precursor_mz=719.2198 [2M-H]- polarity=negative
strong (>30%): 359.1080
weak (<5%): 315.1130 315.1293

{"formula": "C18H20N2O4S", "precursor_ion": "C36H39N4O8S2-", "instrument": "Bruker timsTOF Pro 2", "collision_energy": "20 eV", "ccs": "257.5"}
